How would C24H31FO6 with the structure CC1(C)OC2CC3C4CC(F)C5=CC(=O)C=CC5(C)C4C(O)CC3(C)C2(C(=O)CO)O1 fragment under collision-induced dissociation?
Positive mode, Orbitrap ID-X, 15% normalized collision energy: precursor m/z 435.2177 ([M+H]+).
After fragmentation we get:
Peak m/z	Int.
223.1111	0.440
225.1268	0.407
261.1266	0.280
293.1534	0.280
303.1378	0.329
321.1481	1.000
339.1584	0.731
